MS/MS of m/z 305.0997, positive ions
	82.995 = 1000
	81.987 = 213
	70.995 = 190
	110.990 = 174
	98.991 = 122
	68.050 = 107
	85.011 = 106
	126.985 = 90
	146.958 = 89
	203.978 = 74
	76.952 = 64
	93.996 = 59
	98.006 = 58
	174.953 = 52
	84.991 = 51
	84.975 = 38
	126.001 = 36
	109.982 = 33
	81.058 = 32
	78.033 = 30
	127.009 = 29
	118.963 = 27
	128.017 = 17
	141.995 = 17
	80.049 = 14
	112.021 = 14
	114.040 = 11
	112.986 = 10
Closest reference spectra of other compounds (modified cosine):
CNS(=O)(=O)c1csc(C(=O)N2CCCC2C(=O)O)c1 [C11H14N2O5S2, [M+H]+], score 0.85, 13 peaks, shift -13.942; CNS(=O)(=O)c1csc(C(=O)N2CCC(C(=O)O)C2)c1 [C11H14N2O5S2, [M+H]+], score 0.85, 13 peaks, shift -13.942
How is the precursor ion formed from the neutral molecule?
[M+H]+
Neutral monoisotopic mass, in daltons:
304.0915
Q: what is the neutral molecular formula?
C12H20N2O3S2
Assigned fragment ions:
203.978 C6H6NO3S2+; 146.958 C4H3O2S2+; 110.990 C5H3OS+; 98.006 C4H4NS+; 93.996 CH4NO2S+; 85.011 C4H5S+; 82.995 C4H3S+; 81.987 C4H2S+
Detected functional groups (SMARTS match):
amide, sulfonamide, thiophene
Report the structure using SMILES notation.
CNS(=O)(=O)c1csc(C(=O)NC(C)C(C)(C)C)c1
Which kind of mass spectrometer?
Bruker timsTOF Pro 2
Energy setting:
60 eV
CCS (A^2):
174.9
